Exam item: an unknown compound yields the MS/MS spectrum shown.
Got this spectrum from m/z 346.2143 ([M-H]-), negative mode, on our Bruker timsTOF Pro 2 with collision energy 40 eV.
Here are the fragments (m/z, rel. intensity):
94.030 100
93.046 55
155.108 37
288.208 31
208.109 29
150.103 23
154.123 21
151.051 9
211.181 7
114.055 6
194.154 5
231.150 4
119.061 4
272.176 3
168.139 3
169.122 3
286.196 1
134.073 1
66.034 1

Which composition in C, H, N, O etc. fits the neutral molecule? C19H29N3O3. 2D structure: n1cccc(OCC(=O)NC(C)CNC(=O)C2CCC(C)(C)CC2)c1.
